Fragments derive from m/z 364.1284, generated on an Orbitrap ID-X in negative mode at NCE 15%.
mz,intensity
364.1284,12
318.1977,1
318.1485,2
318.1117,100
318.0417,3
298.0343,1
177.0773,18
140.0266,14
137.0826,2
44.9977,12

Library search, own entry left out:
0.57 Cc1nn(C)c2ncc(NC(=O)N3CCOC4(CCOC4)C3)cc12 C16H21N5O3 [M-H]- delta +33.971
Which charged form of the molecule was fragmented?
[M+Cl]-
What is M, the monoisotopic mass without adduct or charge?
329.1603
Formulas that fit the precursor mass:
C14H29ClFNO2S (-0.5 ppm), C16H28NO2PS (+3.5 ppm), C15H21F6N (+3.6 ppm), C17H22F3NO2 (-3.8 ppm), C12H28NO7P (-4.1 ppm); 20 CHNOPSFCl formulas within 5 ppm
State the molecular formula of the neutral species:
C17H22F3NO2
Q: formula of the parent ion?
C17H22ClF3NO2-
Which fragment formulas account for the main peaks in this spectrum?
177.0773 C8H10F3N-
What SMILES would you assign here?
O=C(CC1CCCCC1)NCC(O)c1ccc(C(F)(F)F)cc1
